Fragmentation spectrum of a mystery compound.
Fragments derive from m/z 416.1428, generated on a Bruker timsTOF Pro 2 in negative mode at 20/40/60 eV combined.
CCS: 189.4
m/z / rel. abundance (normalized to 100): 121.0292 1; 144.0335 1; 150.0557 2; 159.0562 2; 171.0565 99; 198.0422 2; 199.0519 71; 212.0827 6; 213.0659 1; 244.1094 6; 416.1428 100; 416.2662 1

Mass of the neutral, [M-H]- basis: 416.1428 + 1.0073 = 417.1501 Da
Within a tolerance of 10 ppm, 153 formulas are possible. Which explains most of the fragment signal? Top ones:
C21H21F2N3O4 +0.2 ppm, 100%
C19H24ClN7S -0.4 ppm, 100%
C16H19N9O5 -2.0 ppm, 100%
Peak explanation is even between C21H21F2N3O4 and C16H19N9O5. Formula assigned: C21H21F2N3O4 (+0.2 ppm, RDBE 12).
Fragment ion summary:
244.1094 C13H14N3O2-, loss of C8H6F2O2
212.0827 C12H10N3O-, loss of C9H10F2O3
171.0565 C10H7N2O-, loss of C11H13F2NO3
Answer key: N-{[4-(difluoromethoxy)-3-methoxyphenyl]methyl}-N-methyl-3-(4-oxo-3,4-dihydroquinazolin-2-yl)propanamide (C21H21F2N3O4); SMILES COc1cc(CN(C)C(=O)CCc2nc3ccccc3c(=O)[nH]2)ccc1OC(F)F
